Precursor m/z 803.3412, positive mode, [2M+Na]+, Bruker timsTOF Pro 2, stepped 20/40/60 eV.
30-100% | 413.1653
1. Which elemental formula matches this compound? C21H24F2N2O3
